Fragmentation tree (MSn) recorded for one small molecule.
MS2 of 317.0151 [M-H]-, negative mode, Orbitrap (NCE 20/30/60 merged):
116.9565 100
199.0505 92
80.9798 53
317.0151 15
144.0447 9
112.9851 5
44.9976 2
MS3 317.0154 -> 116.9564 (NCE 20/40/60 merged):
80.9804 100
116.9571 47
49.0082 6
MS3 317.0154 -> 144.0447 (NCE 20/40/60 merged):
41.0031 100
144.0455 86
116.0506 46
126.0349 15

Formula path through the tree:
C15H10ClN2O2S- -(C11H8N2O2)-> C4H2ClS-
C15H10ClN2O2S- -(C6H4ClNOS)-> C9H6NO-
Provide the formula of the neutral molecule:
C15H11ClN2O2S
Predicted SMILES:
Clc1ccc(C(=O)NCc2ccnc(-c3ccco3)c2)s1
